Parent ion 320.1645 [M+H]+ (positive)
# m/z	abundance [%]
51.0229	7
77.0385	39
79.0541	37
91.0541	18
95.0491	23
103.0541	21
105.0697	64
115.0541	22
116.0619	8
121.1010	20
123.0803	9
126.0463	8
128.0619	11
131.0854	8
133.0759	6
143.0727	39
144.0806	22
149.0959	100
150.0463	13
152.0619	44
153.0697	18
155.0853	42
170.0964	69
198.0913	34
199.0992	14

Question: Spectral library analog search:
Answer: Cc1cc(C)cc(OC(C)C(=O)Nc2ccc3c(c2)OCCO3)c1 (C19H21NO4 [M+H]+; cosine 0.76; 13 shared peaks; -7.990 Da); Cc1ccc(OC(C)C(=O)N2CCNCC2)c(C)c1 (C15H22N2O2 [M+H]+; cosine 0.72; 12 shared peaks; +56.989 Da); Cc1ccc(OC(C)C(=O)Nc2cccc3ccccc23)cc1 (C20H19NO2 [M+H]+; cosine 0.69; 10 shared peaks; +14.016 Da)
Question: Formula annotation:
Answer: C21H21NO2
Question: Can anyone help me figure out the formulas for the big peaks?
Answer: 198.0913 C13H12NO+, 170.0964 C12H12N+, 149.0959 C10H13O+, 143.0727 C10H9N+, 115.0541 C9H7+, 105.0697 C8H9+, 79.0541 C6H7+, 77.0385 C6H5+
Question: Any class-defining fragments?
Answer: 77.0385 = phenyl
Question: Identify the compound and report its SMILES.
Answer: Cc1ccc(OC(C)C(=O)Nc2ccc3ccccc3c2)c(C)c1
Question: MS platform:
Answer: Orbitrap ID-X, MSn scans merged into one pseudo-MS2
Question: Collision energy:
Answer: merged NCE 20/30/40/60
